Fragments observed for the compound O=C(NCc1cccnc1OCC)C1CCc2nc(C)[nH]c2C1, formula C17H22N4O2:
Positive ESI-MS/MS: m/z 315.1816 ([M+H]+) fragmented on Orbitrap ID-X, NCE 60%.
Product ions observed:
s (over 30%)	108.044 [C6H6NO+] / 135.092 [C8H11N2+] / 110.060 [C6H8NO+] / 94.065 [C6H8N+] / 136.076 [C8H10NO+]
m (5 to 30%)	80.049 [C5H6N+] / 163.087 [C9H11N2O+] / 67.054 [C5H7+] / 133.076 [C8H9N2+]
w (up to 5%)	96.044 [C5H6NO+] / 163.123 [C10H15N2+] / 92.049 [C6H6N+]
